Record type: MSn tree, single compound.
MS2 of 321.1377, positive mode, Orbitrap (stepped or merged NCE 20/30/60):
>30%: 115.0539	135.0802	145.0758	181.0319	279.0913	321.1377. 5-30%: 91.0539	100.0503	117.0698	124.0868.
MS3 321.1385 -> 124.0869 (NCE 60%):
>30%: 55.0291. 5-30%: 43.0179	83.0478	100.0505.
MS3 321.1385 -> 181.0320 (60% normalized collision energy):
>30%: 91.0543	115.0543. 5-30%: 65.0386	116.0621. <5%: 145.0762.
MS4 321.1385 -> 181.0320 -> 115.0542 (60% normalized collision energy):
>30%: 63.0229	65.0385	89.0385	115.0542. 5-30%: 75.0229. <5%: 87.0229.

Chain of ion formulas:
C15H21N4O2S+ -(C9H11NO2S)-> C6H10N3+
C15H21N4O2S+ -(C6H12N4)-> C9H9O2S+ -(H2O2S)-> C9H7+
In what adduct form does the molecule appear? [M+H]+. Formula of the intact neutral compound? C15H20N4O2S. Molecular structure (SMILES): CC(C)n1ncnc1CNS(=O)(=O)c1ccc2c(c1)CCC2.
